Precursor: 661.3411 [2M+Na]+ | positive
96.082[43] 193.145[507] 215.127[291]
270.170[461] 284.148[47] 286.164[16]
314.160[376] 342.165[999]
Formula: C14H21N7O2
Fragments: 342.165 C14H21N7NaO2+; 193.145 C10H17N4+; 96.082 C6H10N+
Smiles: CCn1ncnc1CN1CCCC(n2cc(C(=O)OC)nn2)C1
Instrument: Bruker timsTOF Pro 2
Collision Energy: 40 eV
Ccs: 238.2
